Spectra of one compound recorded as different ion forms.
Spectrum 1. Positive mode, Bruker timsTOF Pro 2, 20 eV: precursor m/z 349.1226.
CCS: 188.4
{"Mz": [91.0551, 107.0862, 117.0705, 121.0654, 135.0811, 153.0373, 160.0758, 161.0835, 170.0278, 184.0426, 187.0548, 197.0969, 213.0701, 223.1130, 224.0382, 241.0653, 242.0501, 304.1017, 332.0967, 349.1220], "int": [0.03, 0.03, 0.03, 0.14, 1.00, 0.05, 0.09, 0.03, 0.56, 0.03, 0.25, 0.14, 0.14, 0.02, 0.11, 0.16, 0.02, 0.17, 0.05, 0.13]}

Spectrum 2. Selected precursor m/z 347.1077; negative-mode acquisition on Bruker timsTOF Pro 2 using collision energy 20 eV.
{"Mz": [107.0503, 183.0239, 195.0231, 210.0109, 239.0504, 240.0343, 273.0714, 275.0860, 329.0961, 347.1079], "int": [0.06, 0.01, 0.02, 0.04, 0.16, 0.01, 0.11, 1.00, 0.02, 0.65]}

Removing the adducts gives 348.1153 from 349.1226 as [M+H]+, 348.1150 from 347.1077 as [M-H]-.
FORMULA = C17H20N2O4S
FRAGMENTS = from the [M+H]+ precursor, 304.1017 C16H18NO3S+, 241.0653 C10H13N2O3S+, 170.0278 C7H8NO2S+, 135.0811 C9H11O+, 121.0654 C8H9O+
SMILES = Cc1cccc(OC(C)C(=O)NCc2cccc(S(N)(=O)=O)c2)c1
